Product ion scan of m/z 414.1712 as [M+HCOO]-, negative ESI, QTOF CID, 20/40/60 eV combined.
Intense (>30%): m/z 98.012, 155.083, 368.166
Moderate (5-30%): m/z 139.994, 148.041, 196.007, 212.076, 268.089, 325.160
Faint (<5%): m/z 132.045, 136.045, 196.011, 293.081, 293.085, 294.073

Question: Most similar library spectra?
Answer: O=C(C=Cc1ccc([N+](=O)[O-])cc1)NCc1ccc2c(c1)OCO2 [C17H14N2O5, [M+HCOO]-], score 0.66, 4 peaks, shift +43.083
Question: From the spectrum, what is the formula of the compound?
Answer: C17H27N3O4S
Question: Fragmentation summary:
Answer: 368.166 C17H26N3O4S-, 325.160 C16H25N2O3S-, 212.076 C10H14NO2S-, 155.083 C7H11N2O2-, 98.012 C3H2N2O2-
Question: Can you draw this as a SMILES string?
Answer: CCN(CC)S(=O)(=O)c1ccc(C(=O)N(CC(N)=O)C(C)(C)C)cc1
